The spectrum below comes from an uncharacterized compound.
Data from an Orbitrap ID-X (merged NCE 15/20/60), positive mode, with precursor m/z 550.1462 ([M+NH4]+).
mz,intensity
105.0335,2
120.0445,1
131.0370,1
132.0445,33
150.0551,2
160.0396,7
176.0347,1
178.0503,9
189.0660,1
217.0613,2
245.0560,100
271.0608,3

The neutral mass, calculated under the [M+NH4]+ assumption, is 550.1462 - 18.0338 = 532.1124 Da.
Against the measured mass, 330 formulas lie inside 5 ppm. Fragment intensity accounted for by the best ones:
C23H17ClN10O4 +0.2 ppm, 100%
C20H20N8O8S -0.2 ppm, 100%
C27H20N2O10 +1.1 ppm, 100%
Tie-break: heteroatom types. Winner C27H20N2O10 (+1.1 ppm, RDBE 19); runner-up C23H17ClN10O4 needs more element kinds.
Consistent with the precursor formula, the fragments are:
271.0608 C15H11O5+, loss of C12H13N3O5
245.0560 C12H9N2O4+, loss of C15H15NO6
178.0503 C9H8NO3+, loss of C18H16N2O7
160.0396 C9H6NO2+, loss of C18H18N2O8
132.0445 C8H6NO+, loss of C19H18N2O9
Fragmentation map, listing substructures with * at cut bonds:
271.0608 *C(=O)c1ccc(OC)c(Oc2cc(C=O)ccc2O)c1
245.0560 *C1C=COC=C2C=C3C(=O)N(C)C(=O)C(=O)N3C21
Thus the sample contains Dethiosecoemestrin (C27H20N2O10), drawn as N1(C)C(=O)C(=O)N2C(=CC3=COC=CC(OC(=O)c4ccc(OC)c(Oc5cc(C=O)ccc5O)c4)C32)C1=O.
What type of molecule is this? Benzene and substituted derivatives / Diphenylethers
